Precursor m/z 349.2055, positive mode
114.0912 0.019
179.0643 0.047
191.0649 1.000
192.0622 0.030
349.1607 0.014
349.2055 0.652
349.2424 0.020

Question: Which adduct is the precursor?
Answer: [M+H]+
Question: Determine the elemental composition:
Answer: C18H28N4OS
Question: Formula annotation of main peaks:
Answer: 191.0649 C10H11N2S+; 179.0643 C9H11N2S+
Question: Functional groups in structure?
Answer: methoxy; secondary amine; tertiary amine; piperidine; imidazole; thiazole
Question: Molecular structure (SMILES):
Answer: COCCN1CCC(NCc2c(C)nc3scc(C4CC4)n23)CC1
Question: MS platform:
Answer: Bruker timsTOF Pro 2
Question: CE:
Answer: 20 eV
Question: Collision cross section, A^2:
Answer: 190.1
